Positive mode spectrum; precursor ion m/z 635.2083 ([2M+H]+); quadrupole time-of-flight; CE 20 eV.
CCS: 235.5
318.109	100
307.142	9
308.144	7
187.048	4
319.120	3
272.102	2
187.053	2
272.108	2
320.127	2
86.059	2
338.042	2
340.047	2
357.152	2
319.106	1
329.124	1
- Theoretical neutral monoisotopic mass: 317.1012
- Predicted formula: C15H15N3O5
- Contained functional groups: carboxylic acid, amide, benzene ring, morpholine
- Canonical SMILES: OC(=O)C1COCCN1C(=O)c1cccc(-c2noc(C)n2)c1
- Common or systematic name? 4-[3-(5-methyl-1,2,4-oxadiazol-3-yl)benzoyl]morpholine-3-carboxylic acid
